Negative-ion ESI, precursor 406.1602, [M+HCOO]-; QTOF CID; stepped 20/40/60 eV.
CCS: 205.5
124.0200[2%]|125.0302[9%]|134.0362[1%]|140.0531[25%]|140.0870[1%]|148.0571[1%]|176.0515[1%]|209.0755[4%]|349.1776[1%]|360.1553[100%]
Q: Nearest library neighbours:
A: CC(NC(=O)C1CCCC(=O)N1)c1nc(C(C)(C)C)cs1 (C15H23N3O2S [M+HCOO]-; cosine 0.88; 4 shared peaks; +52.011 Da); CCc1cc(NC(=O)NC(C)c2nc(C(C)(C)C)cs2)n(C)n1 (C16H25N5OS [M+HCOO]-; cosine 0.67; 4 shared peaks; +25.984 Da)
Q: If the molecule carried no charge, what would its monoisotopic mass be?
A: 361.1624
Q: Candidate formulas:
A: C19H24FN3OS (-1.1 ppm), C13H23F4N3O4 (-1.3 ppm), C12H27NO11 (+9.9 ppm); 68 CHNOPSFCl formulas within 10 ppm
Q: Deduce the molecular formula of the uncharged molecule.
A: C19H24FN3OS
Q: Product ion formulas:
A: 360.1553 C19H23FN3OS-; 140.0531 C7H10NS-; 125.0302 C6H7NS-
Q: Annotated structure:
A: CC(NC(=O)N1CCc2cc(F)ccc2C1)c1nc(C(C)(C)C)cs1
